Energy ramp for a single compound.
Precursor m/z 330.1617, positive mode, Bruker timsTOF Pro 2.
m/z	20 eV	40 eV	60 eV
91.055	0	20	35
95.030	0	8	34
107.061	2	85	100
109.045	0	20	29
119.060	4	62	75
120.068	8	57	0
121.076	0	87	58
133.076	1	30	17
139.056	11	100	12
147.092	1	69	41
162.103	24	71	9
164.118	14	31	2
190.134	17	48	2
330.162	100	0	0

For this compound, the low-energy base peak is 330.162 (C18H21FN3O2+) and the high-energy base peak is 107.061 (C6H7N2+).
Precursor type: [M+H]+. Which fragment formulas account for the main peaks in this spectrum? 190.134 C11H16N3+, 164.118 C9H14N3+, 162.103 C9H12N3+, 147.092 C9H11N2+, 139.056 C8H8FO+, 133.076 C8H9N2+, 121.076 C7H9N2+, 120.068 C7H8N2+. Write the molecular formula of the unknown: C18H20FN3O2. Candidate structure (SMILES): CC(Oc1ccccc1F)C(=O)N1CCC(c2ccncn2)CC1.
